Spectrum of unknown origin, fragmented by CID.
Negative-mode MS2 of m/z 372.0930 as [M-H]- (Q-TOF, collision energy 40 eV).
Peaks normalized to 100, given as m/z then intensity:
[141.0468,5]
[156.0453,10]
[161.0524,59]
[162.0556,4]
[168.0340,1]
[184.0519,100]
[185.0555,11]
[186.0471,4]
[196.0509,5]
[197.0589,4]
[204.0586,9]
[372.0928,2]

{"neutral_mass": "373.0993", "precursor_ion": "C19H16ClFN3O2-", "fragments": "196.0509 C11H6N3O-; 184.0519 C10H6N3O-; 161.0524 C9H6FN2-; 156.0453 C10H6NO-", "formula": "C19H17ClFN3O2", "rdbe": "12", "groups": "amide; alcohol; benzene ring; pyrazole; aryl fluoride; aryl chloride", "smiles": "O=C(NCC(CO)c1cccc(Cl)c1)c1c[nH]nc1-c1ccccc1F"}
